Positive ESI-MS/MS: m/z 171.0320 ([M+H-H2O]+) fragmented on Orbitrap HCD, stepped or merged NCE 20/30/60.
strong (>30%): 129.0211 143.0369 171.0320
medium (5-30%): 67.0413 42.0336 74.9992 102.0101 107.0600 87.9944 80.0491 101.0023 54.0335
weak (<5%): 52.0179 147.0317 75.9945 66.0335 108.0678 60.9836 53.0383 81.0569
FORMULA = C7H9ClN2O2
SMILES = Cn1cc(Cl)c(CCC(=O)O)n1
NAME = 3-(4-chloro-1-methyl-1H-pyrazol-3-yl)propanoic acid
